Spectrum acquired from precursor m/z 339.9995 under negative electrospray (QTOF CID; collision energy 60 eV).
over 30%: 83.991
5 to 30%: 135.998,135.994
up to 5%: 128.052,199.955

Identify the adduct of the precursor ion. [M-H]-
How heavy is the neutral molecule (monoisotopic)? 341.0059
What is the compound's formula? C13H12ClN3O2S2
Molecular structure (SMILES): CCC(NS(=O)(=O)c1cc(Cl)ccc1C#N)c1nccs1
